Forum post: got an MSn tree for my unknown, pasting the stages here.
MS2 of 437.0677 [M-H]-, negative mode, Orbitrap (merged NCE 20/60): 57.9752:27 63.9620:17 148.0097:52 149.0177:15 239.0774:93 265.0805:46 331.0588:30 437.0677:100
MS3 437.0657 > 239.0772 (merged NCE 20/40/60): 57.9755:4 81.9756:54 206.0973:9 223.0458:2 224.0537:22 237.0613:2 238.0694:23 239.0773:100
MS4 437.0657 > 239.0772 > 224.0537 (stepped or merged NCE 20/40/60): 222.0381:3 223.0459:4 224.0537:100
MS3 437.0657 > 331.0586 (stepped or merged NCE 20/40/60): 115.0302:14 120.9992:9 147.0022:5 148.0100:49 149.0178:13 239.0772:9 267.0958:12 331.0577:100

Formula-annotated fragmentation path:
C19H21N2O4S3- -(C3H6O2S)-> C16H15N2O2S2-
Q: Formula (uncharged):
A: C19H22N2O4S3
Q: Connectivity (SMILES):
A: CCCS(=O)(=O)c1nc2ccc(NS(=O)(=O)c3cc(C)c(C)cc3C)cc2s1
Q: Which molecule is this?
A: 2,4,5-TRIMETHYL-N-[2-(PROPANE-1-SULFONYL)-1,3-BENZOTHIAZOL-6-YL]BENZENE-1-SULFONAMIDE
